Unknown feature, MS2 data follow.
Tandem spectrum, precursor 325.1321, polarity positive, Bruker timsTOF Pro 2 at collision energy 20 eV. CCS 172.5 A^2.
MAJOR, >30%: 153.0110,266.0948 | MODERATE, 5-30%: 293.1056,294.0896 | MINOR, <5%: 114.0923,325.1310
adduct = [M+H]+
precursor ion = C16H22ClN2O3+
neutral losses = CH5N (methylamine) to 294.0896, CH4O (methanol) to 293.1056
formula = C16H21ClN2O3
rdbe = 7
name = 1-(3-chloro-2-methylbenzoyl)-2-(methoxymethyl)-N-methylpyrrolidine-2-carboxamide
smiles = CNC(=O)C1(COC)CCCN1C(=O)c1cccc(Cl)c1C
